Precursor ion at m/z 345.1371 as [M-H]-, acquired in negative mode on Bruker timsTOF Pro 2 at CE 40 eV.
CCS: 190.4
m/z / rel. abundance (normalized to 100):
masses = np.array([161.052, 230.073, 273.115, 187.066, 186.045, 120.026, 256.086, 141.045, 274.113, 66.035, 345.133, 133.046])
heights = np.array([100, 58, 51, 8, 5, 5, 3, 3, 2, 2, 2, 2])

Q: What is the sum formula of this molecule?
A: C17H19FN4O3
Q: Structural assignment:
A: CCOC(=O)N1CCN(C(=O)c2cc(-c3ccc(F)cc3)[nH]n2)CC1
Q: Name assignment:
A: ethyl 4-[5-(4-fluorophenyl)-1H-pyrazole-3-carbonyl]piperazine-1-carboxylate
